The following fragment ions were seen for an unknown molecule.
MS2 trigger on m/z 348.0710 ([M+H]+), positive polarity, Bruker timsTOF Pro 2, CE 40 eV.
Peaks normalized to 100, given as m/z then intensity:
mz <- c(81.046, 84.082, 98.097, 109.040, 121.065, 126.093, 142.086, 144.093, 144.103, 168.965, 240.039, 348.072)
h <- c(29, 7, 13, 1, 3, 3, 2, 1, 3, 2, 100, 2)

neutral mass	347.0633
precursor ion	C16H19BrN3O+
fragments	240.039 C11H15BrN+, 98.097 C6H12N+, 84.082 C5H10N+, 81.046 C4H5N2+
diagnostic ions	84.082 = tetrahydropyridinium (piperidine type)
formula	C16H18BrN3O
rdbe	9
smiles	c1cc(Br)ccc1C1CCN(C(=O)Cc2ccn[nH]2)CC1
